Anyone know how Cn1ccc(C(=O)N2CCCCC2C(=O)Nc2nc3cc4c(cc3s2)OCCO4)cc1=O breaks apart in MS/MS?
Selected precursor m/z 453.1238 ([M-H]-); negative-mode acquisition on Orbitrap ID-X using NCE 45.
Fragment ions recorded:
**tall [> 30 %]** 178.992,207.023
**medium [5–30 %]** 425.093,150.997,177.012,205.979,177.984
**short [≤ 5 %]** 57.975,397.098,453.124
